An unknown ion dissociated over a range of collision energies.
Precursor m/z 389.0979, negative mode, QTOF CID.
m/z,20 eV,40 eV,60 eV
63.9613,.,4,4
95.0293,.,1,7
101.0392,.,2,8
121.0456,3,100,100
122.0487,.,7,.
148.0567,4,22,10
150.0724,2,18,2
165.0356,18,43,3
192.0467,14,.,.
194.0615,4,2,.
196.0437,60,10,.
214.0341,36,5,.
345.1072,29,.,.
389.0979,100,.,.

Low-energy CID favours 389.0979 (C19H18FN2O4S-), whereas high-energy CID favours 121.0456 (C8H6F-).
adduct	[M-H]-
fragments	345.1072 C18H18FN2O2S-; 214.0341 C9H9FNO2S-; 196.0437 C9H10NO2S-; 192.0467 C10H7FNO2-; 165.0356 C9H6FO2-; 150.0724 C9H9FN-; 148.0567 C9H7FN-; 121.0456 C8H6F-
formula	C19H19FN2O4S
smiles	O=C(O)c1cc(F)cc2c1CN(S(=O)(=O)N1CCc3ccccc3C1)CC2
name	6-fluoro-2-(1,2,3,4-tetrahydroisoquinoline-2-sulfonyl)-1,2,3,4-tetrahydroisoquinoline-8-carboxylic acid
